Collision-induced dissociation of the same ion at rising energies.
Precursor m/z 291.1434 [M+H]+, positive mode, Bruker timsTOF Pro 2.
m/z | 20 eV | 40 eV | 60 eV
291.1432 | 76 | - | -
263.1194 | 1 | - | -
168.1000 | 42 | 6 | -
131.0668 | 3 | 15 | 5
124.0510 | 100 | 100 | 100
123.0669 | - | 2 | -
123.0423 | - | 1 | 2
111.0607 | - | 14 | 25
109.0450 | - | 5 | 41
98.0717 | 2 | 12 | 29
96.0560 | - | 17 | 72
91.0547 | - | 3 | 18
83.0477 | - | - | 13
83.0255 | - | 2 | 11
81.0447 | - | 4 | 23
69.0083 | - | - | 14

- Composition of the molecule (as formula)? C12H17F3N4O
- What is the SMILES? Cn1ccc(NC(=O)NC(C2CCCC2)C(F)(F)F)n1
